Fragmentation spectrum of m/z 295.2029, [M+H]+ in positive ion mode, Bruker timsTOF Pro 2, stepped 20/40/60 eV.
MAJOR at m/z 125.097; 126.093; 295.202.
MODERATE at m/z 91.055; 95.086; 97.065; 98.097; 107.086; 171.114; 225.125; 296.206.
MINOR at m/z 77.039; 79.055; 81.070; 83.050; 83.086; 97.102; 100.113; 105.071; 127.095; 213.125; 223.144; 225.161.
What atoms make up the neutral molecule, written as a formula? C16H26N2O3. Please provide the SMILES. CCC1CCCN1C(=O)C(=O)NC1C2CCOC2C1(C)C.
